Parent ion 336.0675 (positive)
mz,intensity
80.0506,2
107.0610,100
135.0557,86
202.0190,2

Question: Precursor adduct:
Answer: [M+H]+
Question: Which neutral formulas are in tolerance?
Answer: C16H15Cl2N3O (+3.0 ppm), C11H9N7O6 (-3.6 ppm), C14H19ClFNOS2 (+6.5 ppm), C10H13F4NO7 (-7.7 ppm), C10H9F4N7S (+7.7 ppm); 91 CHNOPSFCl formulas within 10 ppm
Question: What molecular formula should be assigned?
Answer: C16H15Cl2N3O
Question: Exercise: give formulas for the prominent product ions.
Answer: 135.0557 C7H7N2O+; 107.0610 C6H7N2+
Question: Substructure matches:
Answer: amide; benzene ring; pyrimidine; aryl chloride
Question: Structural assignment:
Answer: O=C(CCc1ncccn1)N1CCc2c(Cl)cc(Cl)cc2C1
Question: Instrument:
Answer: Bruker timsTOF Pro 2
Question: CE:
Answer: 40 eV
Question: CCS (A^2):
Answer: 178.7
